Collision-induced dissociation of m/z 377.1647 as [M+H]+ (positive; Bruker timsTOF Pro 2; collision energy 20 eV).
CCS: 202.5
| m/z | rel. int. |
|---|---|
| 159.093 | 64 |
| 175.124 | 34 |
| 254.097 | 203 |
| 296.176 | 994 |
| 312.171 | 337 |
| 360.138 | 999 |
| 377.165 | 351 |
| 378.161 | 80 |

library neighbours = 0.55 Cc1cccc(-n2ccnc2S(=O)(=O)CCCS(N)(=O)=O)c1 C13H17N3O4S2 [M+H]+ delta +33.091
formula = C18H24N4O3S
fragments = 360.138 C18H22N3O3S+, 296.176 C18H22N3O+, 254.097 C11H16N3O2S+, 175.124 C11H15N2+, 159.093 C10H11N2+
groups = tertiary amine; aniline nitrogen; sulfonamide; benzene ring; piperazine
smiles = NS(=O)(=O)c1ccc(N2CCN(Cc3noc4c3CCCC4)CC2)cc1
